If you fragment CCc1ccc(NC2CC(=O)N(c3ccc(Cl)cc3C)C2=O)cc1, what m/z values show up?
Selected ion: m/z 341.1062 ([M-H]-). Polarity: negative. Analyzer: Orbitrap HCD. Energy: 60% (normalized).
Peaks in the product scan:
120.081 999
140.026 360
144.081 152
146.096 762
150.010 271
178.005 303
